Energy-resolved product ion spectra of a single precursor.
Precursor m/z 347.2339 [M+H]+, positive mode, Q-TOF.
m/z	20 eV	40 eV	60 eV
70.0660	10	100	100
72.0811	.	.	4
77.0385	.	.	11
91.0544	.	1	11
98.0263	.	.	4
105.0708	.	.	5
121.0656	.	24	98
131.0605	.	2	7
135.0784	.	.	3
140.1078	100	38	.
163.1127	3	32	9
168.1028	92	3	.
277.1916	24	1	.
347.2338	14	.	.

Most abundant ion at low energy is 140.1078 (C8H14NO+); at high energy it is 70.0660 (C4H8N+).
FORMULA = C20H30N2O3
SMILES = CCCC(=O)N1CCCC1C(=O)NCC(C)(C)c1ccc(OC)cc1
